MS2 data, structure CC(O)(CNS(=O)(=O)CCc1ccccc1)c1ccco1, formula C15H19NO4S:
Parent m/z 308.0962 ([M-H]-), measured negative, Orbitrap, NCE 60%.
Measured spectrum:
minor: 41.0028 [C2HO-],49.0078 [C4H-]
moderate: 48.9748 [HOS-],61.9700 [NOS-],64.9697 [HO2S-],67.0183 [C4H3O-],75.9856 [CH2NOS-],79.9806 [H2NO2S-]
major: 63.9619 [O2S-],70.0292 [C3H4NO-],72.0449 [C3H6NO-]
